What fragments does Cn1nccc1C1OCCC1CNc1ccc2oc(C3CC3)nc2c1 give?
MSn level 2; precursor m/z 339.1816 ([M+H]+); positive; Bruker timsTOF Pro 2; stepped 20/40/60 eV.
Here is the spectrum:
92.0501 5
120.0448 14
122.0842 3
123.0918 5
135.0923 2
137.0714 2
153.1029 66
158.0606 2
159.0662 4
187.0874 100
339.1822 21
CCS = 176.4
